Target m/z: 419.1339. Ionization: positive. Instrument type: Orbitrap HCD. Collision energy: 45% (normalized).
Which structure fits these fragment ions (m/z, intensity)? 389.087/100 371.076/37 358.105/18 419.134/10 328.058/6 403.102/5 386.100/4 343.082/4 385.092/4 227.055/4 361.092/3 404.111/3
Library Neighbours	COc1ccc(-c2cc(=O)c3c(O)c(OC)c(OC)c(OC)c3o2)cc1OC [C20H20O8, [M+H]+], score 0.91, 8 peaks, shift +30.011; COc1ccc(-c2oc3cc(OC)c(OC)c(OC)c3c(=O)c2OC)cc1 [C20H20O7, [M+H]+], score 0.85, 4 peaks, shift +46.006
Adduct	[M+H]+
Formula	C21H22O9
Fragments	403.102 C20H19O9+, 389.087 C19H17O9+, 386.100 C20H18O8+, 385.092 C20H17O8+, 371.076 C19H15O8+, 361.092 C18H17O8+, 358.105 C19H18O7+, 343.082 C18H15O7+
Class	Phenylpropanoids and polyketides / Flavonoids
Smiles	COc1cc(-c2cc(=O)c3c(O)c(OC)c(OC)c(OC)c3o2)cc(OC)c1OC
Name	Gardenin A
